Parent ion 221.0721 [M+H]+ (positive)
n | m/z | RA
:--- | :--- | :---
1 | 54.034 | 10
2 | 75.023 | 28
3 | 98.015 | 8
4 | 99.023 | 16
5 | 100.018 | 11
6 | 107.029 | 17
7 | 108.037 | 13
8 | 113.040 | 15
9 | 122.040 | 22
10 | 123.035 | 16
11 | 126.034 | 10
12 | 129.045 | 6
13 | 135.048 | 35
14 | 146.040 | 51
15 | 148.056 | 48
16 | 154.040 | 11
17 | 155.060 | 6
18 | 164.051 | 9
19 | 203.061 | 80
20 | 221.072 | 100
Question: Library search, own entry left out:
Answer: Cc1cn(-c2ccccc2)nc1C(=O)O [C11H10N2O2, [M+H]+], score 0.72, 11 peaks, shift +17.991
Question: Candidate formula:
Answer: C11H9FN2O2
Question: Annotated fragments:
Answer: 203.061 C11H8FN2O+, 155.060 C10H7N2+, 146.040 C9H5FN+, 75.023 C6H3+
Question: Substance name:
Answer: 1-(4-fluorophenyl)-4-methyl-1H-pyrazole-3-carboxylic acid
Question: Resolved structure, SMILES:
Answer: Cc1cn(-c2ccc(F)cc2)nc1C(=O)O
Question: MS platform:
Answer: Orbitrap ID-X, MSn scans merged into one pseudo-MS2
Question: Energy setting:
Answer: NCE 20/40/45/60 merged
